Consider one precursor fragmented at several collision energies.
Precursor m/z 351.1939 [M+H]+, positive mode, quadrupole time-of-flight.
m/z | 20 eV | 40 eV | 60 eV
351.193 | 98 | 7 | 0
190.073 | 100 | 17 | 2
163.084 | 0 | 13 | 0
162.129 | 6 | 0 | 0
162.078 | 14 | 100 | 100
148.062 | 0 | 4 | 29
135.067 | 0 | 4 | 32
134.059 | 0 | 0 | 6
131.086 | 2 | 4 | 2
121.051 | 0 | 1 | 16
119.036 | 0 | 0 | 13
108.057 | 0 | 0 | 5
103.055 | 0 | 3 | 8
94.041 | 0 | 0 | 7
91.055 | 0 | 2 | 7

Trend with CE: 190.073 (C8H8N5O+) dominant early, 162.078 (C7H8N5+) dominant late.
{"fragments": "190.073 C8H8N5O+, 162.078 C7H8N5+, 148.062 C6H6N5+, 121.051 C5H5N4+, 119.036 C5H3N4+", "formula": "C19H22N6O", "smiles": "c1nc2ncnc(N(C)CC(=O)N(C)CC3(c4ccccc4)CC3)c2[nH]1"}
